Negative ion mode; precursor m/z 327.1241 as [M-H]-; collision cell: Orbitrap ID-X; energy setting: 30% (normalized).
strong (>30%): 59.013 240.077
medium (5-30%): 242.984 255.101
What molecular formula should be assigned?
C19H20O5
To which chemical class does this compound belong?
Phenylpropanoids and polyketides / Stilbenes
Structure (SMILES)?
COc1ccccc1C(=O)C(CCC(=O)O)c1ccccc1OC
What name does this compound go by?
4,5-bis(2-methoxyphenyl)-5-oxopentanoic acid
